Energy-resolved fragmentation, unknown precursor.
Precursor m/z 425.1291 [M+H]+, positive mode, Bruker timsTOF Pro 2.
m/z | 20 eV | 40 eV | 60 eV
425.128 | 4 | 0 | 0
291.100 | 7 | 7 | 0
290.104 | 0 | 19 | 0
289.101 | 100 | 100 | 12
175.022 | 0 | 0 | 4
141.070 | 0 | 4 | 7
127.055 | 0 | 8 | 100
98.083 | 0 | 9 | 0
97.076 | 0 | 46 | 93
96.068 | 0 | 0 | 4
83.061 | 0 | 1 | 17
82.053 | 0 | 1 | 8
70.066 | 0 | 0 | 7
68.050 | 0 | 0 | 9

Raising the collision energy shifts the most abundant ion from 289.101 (C15H17N2O2S+) to 127.055 (C10H7+).
Write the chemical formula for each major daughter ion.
289.101 C15H17N2O2S+, 127.055 C10H7+, 97.076 C5H9N2+, 83.061 C4H7N2+
Candidate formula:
C21H20N4O4S
SMILES:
O=S(=O)(c1ccc2ccccc2c1)N1CCN(Cc2nc(-c3ccco3)no2)CC1
